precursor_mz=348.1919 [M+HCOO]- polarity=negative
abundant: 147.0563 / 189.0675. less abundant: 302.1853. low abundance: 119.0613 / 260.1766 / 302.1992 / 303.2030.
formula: C17H25N3O2
rdbe: 7
smiles: c1(NC(C)=O)cccc(CNC(=O)N(C)CC2CCCC2)c1
instrument: Bruker timsTOF Pro 2
collision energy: 40 eV
ccs: 183.3
